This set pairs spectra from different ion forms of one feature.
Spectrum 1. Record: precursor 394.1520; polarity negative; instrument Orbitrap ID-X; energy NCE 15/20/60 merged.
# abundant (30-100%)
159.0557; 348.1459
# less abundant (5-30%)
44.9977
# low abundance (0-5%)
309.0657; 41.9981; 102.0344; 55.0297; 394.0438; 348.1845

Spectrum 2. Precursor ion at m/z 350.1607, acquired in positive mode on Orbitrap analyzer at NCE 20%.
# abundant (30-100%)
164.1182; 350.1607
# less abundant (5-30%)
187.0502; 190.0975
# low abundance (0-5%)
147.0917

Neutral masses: 349.1538 from 394.1520 as [M+HCOO]-, 349.1534 from 350.1607 as [M+H]+.
1. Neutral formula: C19H19N5O2
2. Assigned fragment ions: from the [M+HCOO]- precursor, 348.1459 C19H18N5O2-; 159.0557 C9H7N2O-
3. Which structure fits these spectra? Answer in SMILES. O=C(Cc1n[nH]c(=O)c2ccccc12)NC1CCN(c2ccccn2)C1
